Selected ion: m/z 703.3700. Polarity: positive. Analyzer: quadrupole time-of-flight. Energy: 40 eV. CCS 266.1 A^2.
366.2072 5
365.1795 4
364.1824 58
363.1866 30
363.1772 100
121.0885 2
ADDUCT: [2M+Na]+
FORMULA: C19H24N4O2
RDBE: 10
SMILES: CCNC(=O)CNC(=O)c1nc(-c2ccccc2)n2c1CCCCC2
